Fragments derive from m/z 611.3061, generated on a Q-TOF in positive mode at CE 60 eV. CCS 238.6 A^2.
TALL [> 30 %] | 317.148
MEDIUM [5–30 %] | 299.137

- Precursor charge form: [2M+Na]+
- So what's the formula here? C15H22N2O4
